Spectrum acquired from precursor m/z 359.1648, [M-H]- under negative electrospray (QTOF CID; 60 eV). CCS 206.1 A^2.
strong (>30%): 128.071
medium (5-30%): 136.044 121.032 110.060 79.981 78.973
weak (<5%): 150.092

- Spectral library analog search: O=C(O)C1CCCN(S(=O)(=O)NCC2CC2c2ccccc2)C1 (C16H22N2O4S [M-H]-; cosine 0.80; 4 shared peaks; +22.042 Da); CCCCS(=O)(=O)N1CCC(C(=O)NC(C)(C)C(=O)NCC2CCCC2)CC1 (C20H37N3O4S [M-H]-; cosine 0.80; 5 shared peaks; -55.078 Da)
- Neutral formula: C16H28N2O5S
- Formula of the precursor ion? C16H27N2O5S-
- Which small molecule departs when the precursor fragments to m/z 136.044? C12H17NO3
- Report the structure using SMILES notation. C(=O)(O)C1CCCCN1C(=O)C1CCN(S(=O)(=O)CCCC)CC1
